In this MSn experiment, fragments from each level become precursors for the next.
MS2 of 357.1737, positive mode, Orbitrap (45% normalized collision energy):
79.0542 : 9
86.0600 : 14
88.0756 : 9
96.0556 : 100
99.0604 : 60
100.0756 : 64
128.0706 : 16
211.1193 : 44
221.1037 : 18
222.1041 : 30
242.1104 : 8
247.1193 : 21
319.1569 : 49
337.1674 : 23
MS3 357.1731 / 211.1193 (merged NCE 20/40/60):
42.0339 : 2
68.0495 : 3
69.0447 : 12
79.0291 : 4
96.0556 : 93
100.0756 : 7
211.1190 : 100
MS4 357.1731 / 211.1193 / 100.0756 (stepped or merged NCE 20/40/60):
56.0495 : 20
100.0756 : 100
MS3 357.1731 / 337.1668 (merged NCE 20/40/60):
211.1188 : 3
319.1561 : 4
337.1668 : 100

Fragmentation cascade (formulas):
C16H23F2N4O3+, minus C7H8F2O gives C9H15N4O2+, minus C4H5N3O gives C5H10NO+
C16H23F2N4O3+, minus FH gives C16H22FN4O3+
Question: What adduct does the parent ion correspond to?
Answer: [M+H]+
Question: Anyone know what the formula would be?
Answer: C16H22F2N4O3
Question: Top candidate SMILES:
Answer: c1cc(NC(=O)C2CCC(F)(F)CC2)nn1CC(=O)N1CCOCC1
